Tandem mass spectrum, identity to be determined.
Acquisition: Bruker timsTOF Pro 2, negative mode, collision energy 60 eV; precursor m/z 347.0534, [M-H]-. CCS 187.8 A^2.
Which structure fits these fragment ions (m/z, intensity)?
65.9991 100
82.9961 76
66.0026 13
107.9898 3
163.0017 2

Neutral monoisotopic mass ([M-H]-): 347.0534 + 1.0073 = 348.0607 Da
Taking C16H16N2O3S2 from the 125 candidates at 10 ppm (+1.3 ppm error, RDBE 10).
Consistent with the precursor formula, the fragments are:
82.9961 C4H3S-, loss of C12H12N2O3S
65.9991 C3NO-, loss of C13H15NO2S2
Which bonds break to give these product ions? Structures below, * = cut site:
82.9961 *c1cccs1
65.9991 *c1cnc(*)o1
These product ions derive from Cc1cc(S(C)(=O)=O)ccc1NCc1ncc(-c2cccs2)o1, molecular formula C16H16N2O3S2.
